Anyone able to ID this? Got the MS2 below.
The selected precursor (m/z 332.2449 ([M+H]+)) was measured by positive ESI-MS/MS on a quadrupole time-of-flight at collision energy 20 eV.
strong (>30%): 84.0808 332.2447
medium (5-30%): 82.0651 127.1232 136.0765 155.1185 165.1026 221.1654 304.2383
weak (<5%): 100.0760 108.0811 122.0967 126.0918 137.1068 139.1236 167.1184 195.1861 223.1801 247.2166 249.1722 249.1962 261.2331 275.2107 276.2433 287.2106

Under [M+H]+, neutral M equals 332.2449 - 1.0073 = 331.2376 Da.
Formula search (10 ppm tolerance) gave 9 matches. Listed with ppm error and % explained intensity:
C18H29N5O +1.2 ppm, 100%
C15H30FN5O2 -2.2 ppm, 66%
C16H34N3O2P -3.7 ppm, 60%
Note: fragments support C18H29N5O best. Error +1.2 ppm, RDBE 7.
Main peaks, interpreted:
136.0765 C8H10NO+, loss of C10H20N4
122.0967 C8H12N+, loss of C10H18N4O
100.0760 C5H10NO+, loss of C13H20N4
84.0808 C5H10N+, loss of C13H20N4O; tetrahydropyridinium (piperidine type)
82.0651 C5H8N+, loss of C13H22N4O
Pieces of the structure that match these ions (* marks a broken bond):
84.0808 *C1CCNCC1
82.0651 *C1CCNCC1
The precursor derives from N-(2-{bicyclo[2.2.1]heptan-2-yl}ethyl)-5-methyl-1-(piperidin-4-yl)-1H-1,2,3-triazole-4-carboxamide (C18H29N5O), SMILES Cc1c(C(=O)NCCC2CC3CCC2C3)nnn1C1CCNCC1.
